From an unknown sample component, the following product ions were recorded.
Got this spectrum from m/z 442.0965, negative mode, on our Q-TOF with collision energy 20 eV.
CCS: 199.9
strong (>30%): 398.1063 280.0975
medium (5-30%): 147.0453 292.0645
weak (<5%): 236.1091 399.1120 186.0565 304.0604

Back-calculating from [M+HCOO]-, 442.0965 - 44.9982 yields a neutral mass of 397.0983 Da.
formula_candidates=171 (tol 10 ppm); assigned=C21H19NO5S; error=-0.2 ppm; rdbe=13
Reading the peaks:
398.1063 C21H20NO5S-, loss of CO2
292.0645 C14H14NO4S-, loss of C8H6O3
280.0975 C17H14NO3-, loss of C5H6O4S
236.1091 C16H14NO-, loss of C6H6O6S
147.0453 C9H7O2-, loss of C13H13NO5S
Annotation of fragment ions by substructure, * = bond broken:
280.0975 *N(Cc1ccccc1)C(=O)c1cc2ccccc2oc1=O
147.0453 *c1cc2ccccc2oc1=O
The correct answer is N-benzyl-N-(1,1-dioxo-1lambda6-thiolan-3-yl)-2-oxo-2H-chromene-3-carboxamide, C21H19NO5S, SMILES O=C(c1cc2ccccc2oc1=O)N(Cc1ccccc1)C1CCS(=O)(=O)C1.
